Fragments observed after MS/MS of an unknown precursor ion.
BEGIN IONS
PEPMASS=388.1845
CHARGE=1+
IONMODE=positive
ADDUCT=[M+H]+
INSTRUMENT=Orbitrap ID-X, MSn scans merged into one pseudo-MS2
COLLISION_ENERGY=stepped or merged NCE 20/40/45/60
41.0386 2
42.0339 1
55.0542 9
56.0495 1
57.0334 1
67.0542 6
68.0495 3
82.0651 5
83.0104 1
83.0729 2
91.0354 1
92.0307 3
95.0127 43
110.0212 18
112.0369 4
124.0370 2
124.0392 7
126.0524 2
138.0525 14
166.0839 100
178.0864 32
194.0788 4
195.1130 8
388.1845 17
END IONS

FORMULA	C18H24F3N3O3
SMILES	O=C(NC1CCN(C(=O)c2ccco2)CC1)C1CCCN(CC(F)(F)F)C1
